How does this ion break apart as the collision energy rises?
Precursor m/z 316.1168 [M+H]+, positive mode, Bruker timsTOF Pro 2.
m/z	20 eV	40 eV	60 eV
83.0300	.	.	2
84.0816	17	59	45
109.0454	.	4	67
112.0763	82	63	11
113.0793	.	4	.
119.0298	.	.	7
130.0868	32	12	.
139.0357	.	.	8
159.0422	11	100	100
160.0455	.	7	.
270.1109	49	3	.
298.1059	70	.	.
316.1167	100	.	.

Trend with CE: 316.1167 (C15H17F3NO3+) dominant early, 159.0422 (C8H6F3+) dominant late.
formula	C15H16F3NO3
smiles	O=C(O)C1CCCN(C(=O)Cc2ccc(C(F)(F)F)cc2)C1
